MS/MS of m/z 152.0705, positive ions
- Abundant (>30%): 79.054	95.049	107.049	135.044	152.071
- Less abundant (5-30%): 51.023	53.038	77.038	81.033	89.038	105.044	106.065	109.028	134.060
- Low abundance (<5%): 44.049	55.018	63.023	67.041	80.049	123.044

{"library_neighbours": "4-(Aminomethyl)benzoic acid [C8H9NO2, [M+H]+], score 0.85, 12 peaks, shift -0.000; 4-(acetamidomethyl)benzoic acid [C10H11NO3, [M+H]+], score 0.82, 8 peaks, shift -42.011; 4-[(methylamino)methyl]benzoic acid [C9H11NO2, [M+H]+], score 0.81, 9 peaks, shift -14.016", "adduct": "[M+H-H2O]+", "candidate_formulas": "C8H11NO3 (-0.6 ppm), C6H13F2NS (+0.7 ppm)", "formula": "C8H11NO3", "rdbe": "4", "class": "Benzenediols", "np_class": "Alkaloids; Tyrosine alkaloids; Phenylethylamines", "name": "norepinephrine", "smiles": "NCC(O)c1ccc(O)c(O)c1", "instrument": "Orbitrap ID-X", "collision_energy": "NCE 20/30/60 merged"}
